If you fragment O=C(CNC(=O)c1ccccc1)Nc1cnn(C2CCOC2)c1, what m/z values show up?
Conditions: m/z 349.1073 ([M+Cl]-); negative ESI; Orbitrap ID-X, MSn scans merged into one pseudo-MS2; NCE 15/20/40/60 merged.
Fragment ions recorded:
mz,intensity
313.131,100
160.040,30
349.106,12
108.020,11
116.051,10
120.045,6
134.061,5
81.033,4
41.998,4
161.024,3
235.083,3
153.067,2
123.056,2
